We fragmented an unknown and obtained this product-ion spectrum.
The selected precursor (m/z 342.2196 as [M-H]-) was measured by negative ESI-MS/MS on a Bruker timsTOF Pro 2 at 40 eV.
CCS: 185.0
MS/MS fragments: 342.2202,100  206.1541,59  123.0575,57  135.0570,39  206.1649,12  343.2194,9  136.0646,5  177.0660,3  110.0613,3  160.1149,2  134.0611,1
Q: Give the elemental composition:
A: C20H29N3O2
Q: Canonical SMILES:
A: Cc1nc(=O)[nH]c(C)c1CCC(=O)NCC1C2CC3CC(C2)CC1C3
